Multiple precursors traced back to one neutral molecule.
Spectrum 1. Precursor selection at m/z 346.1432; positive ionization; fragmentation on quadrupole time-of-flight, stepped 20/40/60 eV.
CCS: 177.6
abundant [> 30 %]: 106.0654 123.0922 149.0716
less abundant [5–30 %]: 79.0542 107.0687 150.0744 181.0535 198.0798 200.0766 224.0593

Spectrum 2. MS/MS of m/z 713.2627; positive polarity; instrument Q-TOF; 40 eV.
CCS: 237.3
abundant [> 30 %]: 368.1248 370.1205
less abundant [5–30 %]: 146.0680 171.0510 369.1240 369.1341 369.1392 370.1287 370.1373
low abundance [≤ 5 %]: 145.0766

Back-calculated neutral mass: 345.1359 from 346.1432 as [M+H]+; 345.1367 from 713.2627 as [2M+Na]+.
FORMULA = C17H20ClN5O
FRAGMENTS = from the [M+H]+ precursor, 224.0593 C10H11ClN3O+; 198.0798 C9H13ClN3+; 149.0716 C8H9N2O+; 123.0922 C7H11N2+; 106.0654 C7H8N+
SMILES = Cc1cccnc1CNC(=O)NC1CCN(c2ncccc2Cl)C1
